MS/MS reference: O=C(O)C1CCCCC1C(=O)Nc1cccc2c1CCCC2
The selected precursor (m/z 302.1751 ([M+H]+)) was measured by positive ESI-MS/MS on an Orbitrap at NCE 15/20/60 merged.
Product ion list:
INTENSE, > 30 %: m/z 284.1649 [C18H22NO2+], 148.1120 [C10H14N+], 81.0697 [C6H9+], 146.0963 [C10H12N+]
MODERATE, 5–30 %: m/z 174.0913 [C11H12NO+], 302.1752 [C18H24NO3+], 156.0806 [C11H10N+]
